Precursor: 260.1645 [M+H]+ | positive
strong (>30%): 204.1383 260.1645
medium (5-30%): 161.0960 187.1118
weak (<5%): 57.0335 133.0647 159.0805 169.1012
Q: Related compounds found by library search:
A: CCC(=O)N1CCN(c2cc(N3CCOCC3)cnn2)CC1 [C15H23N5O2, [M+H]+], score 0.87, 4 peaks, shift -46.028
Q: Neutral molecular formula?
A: C16H21NO2
Q: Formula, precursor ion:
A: C16H22NO2+
Q: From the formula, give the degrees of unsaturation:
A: 7
Q: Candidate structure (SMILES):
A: CCC(=O)NCCC1CCc2ccc3c(c21)CCO3
Q: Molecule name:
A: Ramelteon
Q: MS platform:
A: Orbitrap ID-X
Q: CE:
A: NCE 20%
